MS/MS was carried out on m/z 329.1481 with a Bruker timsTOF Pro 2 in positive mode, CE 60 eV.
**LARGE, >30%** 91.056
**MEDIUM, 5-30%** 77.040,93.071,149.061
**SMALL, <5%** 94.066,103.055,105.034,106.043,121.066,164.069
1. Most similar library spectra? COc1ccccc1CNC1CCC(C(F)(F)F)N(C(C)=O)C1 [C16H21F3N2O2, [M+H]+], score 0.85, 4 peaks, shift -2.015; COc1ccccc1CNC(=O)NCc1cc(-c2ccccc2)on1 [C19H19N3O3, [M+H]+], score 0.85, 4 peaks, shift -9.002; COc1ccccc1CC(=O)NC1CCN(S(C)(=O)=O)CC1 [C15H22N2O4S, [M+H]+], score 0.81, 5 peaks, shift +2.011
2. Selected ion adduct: [M+H]+
3. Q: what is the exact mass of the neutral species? 328.1399
4. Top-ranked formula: C16H19F3N2O2
5. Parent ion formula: C16H20F3N2O2+
6. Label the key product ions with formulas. 149.061 C9H9O2+
7. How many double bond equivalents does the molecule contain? 7
8. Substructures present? amide, methoxy, secondary amine, benzene ring, piperidine, pyrrolidine, trifluoromethyl
9. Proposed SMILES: COc1cccc(C(=O)NCC23CNCC2(C(F)(F)F)C3)c1C
